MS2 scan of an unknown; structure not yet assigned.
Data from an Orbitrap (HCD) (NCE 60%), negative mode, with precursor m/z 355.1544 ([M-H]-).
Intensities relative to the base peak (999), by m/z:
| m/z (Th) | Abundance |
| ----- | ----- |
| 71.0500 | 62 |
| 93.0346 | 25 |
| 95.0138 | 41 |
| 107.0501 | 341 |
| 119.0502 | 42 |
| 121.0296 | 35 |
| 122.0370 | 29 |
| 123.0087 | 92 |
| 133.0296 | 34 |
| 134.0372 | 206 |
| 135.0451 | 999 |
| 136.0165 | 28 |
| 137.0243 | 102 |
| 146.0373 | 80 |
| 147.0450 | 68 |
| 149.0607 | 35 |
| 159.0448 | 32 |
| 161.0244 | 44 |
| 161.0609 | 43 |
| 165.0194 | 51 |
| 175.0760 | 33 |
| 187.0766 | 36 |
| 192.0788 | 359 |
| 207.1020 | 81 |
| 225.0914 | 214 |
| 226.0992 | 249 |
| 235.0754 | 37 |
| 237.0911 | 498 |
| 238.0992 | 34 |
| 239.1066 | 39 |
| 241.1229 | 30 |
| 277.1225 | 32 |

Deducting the [M-H]- adduct from the precursor gives 355.1544 + 1.0073 = 356.1617 Da.
Neutral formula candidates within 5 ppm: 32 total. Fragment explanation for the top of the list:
C16H25ClN4O3 +0.4 ppm, 92%
C15H25N4O4P +0.9 ppm, 94%
C19H26F2O2S -1.4 ppm, 79%
C21H24O5 -2.0 ppm, 100%
C14H21FN6O4 +2.4 ppm, 100%
Candidate C21H24O5 preferred (-2.0 ppm, RDBE 10); candidates such as C14H21FN6O4 achieve the same coverage only with more heteroatom kinds.
Going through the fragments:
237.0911 C16H13O2-, loss of C5H10O3
226.0992 C15H14O2-, loss of C6H9O3
225.0914 C15H13O2-, loss of C6H10O3
192.0788 C11H12O3-, loss of C10H11O2
135.0451 C8H7O2-, loss of C13H16O3
134.0372 C8H6O2-, loss of C13H17O3
107.0501 C7H7O-, loss of C14H16O4
Confirmed: COc1cc(CCc2ccccc2)c(C(=O)O)c2c1CC(C(C)(C)O)O2 (C21H24O5).
Ontology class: Phenylpropanoids and polyketides > Stilbenes
